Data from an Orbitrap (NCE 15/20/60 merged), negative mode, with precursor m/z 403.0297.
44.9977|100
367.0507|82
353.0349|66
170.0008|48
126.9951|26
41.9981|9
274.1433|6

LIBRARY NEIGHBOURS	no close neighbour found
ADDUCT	[M+Cl]-
FORMULA	C16H17ClN2O4S
PRECURSOR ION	C16H17Cl2N2O4S-
NEUTRAL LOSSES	ClH (hydrogen chloride) to 367.0507
CLASS	Benzenoids > Benzene and substituted derivatives > Benzenesulfonamides
SMILES	COc1ccc(Cl)cc1C(=O)NCCc1ccc(S(N)(=O)=O)cc1
